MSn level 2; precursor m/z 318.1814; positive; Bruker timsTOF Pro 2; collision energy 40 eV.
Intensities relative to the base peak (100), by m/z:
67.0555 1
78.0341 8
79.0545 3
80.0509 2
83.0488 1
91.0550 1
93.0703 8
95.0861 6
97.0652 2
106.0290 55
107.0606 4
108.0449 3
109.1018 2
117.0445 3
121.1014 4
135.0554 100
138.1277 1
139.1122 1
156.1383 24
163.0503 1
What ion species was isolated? [M+H]+
What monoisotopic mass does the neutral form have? 317.1739
Which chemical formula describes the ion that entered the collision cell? C17H24N3O3+
Assign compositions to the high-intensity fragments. 156.1383 C9H18NO+; 135.0554 C7H7N2O+; 121.1014 C9H13+; 107.0606 C6H7N2+; 106.0290 C6H4NO+; 95.0861 C7H11+; 93.0703 C7H9+; 78.0341 C5H4N+
Note: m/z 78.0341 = C5H4N+
Neutral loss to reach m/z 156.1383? C8H6N2O2
Candidate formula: C17H23N3O3
Index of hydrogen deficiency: 8
Substructures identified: amide; pyridine; pyrrolidine
Which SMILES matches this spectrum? n1cccc(C(=O)NCC(=O)N2CCCC2C2CCOCC2)c1
